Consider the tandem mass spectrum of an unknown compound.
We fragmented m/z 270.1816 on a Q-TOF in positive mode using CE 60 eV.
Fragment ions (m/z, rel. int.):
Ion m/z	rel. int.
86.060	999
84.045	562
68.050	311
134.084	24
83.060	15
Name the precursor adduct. [M+H]+. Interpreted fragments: 86.060 C4H8NO+; 84.045 C4H6NO+; 68.050 C4H6N+. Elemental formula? C13H23N3O3. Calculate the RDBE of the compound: 4. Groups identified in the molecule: amide, lactam, alcohol, secondary amine, pyrrolidine. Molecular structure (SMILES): CC(C)(C)N1CC(NC(=O)C2CC(O)CN2)CC1=O.
